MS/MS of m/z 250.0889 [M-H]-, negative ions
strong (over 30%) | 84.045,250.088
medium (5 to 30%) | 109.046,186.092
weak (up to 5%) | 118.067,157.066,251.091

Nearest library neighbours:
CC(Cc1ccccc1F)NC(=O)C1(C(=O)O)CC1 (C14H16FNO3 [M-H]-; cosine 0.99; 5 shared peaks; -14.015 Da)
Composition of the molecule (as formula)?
C13H14FNO3
Formula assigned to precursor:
C13H13FNO3-
Structure, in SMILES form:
O=C(O)C1(C(=O)NCCc2ccccc2F)CC1
Which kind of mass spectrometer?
Bruker timsTOF Pro 2
Energy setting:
20 eV
CCS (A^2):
159.4
